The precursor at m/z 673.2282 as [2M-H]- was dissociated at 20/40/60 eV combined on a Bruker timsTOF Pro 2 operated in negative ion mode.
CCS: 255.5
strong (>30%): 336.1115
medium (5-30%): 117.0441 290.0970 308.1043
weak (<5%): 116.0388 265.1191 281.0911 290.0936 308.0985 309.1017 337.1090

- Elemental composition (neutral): C17H15N5O3
- Molecular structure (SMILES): COC(=O)c1ccc(C)c(NC(=O)c2ccc(-n3cnnn3)cc2)c1
